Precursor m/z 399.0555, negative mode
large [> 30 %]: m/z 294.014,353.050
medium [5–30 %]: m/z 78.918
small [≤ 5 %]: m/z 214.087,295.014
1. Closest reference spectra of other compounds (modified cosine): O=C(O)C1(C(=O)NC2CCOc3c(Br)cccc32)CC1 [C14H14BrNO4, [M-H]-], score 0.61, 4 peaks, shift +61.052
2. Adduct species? [M+HCOO]-
3. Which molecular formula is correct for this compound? C15H19BrN2O3
4. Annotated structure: Cc1cc(Br)cc(C(=O)N2CCCC(O)(CC(N)=O)C2)c1
5. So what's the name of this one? 2-[1-(3-bromo-5-methylbenzoyl)-3-hydroxypiperidin-3-yl]acetamide
6. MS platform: Bruker timsTOF Pro 2
7. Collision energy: stepped 20/40/60 eV
8. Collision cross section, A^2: 182.0
